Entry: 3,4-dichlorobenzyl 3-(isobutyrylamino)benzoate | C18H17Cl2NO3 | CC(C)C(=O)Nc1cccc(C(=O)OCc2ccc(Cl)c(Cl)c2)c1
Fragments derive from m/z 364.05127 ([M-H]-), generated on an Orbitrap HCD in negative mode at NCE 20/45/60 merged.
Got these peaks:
Dominant, >30%: 92.05000 [C6H6N-] / 122.02411 / 161.08387 [C10H11NO-] / 162.01891 [C8H4NO3-] / 364.05077 [C18H16Cl2NO3-] | Intermediate, 5-30%: 41.99795 [CNO-] / 61.98767 / 90.03426 [C6H4N-] / 118.02936 [C7H4NO-] / 190.08636 [C11H12NO2-] | Minor, <5%: 164.07051 [C9H10NO2-]
